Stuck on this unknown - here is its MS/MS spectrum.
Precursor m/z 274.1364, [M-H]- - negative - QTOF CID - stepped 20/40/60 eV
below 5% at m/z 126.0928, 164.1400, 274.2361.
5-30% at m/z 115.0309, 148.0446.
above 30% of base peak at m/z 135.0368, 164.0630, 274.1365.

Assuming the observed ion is [M-H]-, M is 274.1364 + 1.0073 = 275.1437 Da.
Mass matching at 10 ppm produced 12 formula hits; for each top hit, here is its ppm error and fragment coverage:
C15H18FN3O +1.0 ppm, 99%
C18H17N3 +5.2 ppm, 3%
C8H15F2N9 +6.6 ppm, 94%
C15H21N3S -7.1 ppm, 3%
C10H21N5O2S +7.6 ppm, 96%
Most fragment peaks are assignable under C15H18FN3O, so it is kept (+1.0 ppm, RDBE 8).
Fragment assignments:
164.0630 C8H7FN3-, loss of C7H10O
148.0446 C8H5FN2-, loss of C7H12NO
135.0368 C7H4FN2-, loss of C8H13NO
126.0928 C7H12NO-, loss of C8H5FN2
Candidate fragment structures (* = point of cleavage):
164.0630 *NCc1nc2c(F)cccc2[nH]1
148.0446 *Cc1nc2c(F)cccc2[nH]1
135.0368 *c1nc2c(F)cccc2[nH]1
126.0928 *NC(=O)CCCC1CC1
These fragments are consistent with 4-cyclopropyl-N-[(4-fluoro-1H-1,3-benzodiazol-2-yl)methyl]butanamide, C15H18FN3O (O=C(CCCC1CC1)NCc1nc2c(F)cccc2[nH]1).
